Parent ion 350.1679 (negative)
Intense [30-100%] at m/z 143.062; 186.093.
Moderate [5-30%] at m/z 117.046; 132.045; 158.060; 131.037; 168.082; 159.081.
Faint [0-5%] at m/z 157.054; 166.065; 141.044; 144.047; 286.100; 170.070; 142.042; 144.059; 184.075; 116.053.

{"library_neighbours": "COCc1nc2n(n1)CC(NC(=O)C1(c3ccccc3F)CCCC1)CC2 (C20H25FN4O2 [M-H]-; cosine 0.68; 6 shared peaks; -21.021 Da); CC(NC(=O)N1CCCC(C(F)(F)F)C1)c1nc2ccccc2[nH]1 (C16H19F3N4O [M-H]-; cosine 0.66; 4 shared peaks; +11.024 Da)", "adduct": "[M-H]-", "formula": "C21H22FN3O", "precursor_ion": "C21H21FN3O-", "smiles": "CC(NC(=O)C1(c2ccccc2F)CCCC1)c1nc2ccccc2[nH]1", "instrument": "Bruker timsTOF Pro 2", "collision_energy": "60 eV", "ccs": "187.1"}
